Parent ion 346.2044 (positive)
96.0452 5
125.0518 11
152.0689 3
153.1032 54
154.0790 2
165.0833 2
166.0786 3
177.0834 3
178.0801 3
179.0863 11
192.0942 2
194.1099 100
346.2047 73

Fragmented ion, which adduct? [M+H]+
Neutral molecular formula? C18H24FN5O
What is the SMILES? CCc1ncnc(N2CCC(Oc3ccnc(CN(C)C)c3)C2)c1F
Which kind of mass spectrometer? Bruker timsTOF Pro 2
Collision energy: stepped 20/40/60 eV
CCS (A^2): 185.4
